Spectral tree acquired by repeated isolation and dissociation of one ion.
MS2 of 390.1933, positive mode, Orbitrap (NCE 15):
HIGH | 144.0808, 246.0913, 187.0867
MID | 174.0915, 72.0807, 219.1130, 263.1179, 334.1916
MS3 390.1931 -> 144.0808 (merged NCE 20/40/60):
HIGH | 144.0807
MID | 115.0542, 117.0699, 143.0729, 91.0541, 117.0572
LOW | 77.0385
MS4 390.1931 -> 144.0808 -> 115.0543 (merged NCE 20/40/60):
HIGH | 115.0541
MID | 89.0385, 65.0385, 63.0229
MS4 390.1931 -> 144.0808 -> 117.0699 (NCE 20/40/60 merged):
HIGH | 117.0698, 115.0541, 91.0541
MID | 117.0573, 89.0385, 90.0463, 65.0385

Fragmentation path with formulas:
C22H24N5O2+ -(C12H14N4O2)-> C10H10N+ -(CH3N)-> C9H7+
C22H24N5O2+ -(C12H14N4O2)-> C10H10N+ -(CHN)-> C9H9+
Fragmented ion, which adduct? [M+H]+. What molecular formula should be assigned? C22H23N5O2. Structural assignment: CC(C)C(C(=O)NCCc1c[nH]c2ccccc12)n1nnc2ccccc2c1=O. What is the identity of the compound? EiM07-17983.
